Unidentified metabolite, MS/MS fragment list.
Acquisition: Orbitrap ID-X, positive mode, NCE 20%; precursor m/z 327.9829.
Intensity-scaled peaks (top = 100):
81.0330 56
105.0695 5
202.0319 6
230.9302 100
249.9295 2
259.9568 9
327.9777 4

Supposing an [M+H]+ ion, M works out to 327.9829 - 1.0073 = 326.9756 Da.
Elemental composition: C12H10INO2, 0.0 ppm, RDBE 8.
Fragment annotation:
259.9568 C8H7INO+, loss of C4H4O
230.9302 C7H4IO+, loss of C5H7NO
81.0330 C5H5O+, loss of C7H6INO
Fragment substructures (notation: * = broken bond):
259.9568 *CNC(=O)c1ccc(I)cc1
230.9302 *C(=O)c1ccc(I)cc1
81.0330 *Cc1ccco1
Formula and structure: C12H10INO2; O=C(NCc1ccco1)c1ccc(I)cc1
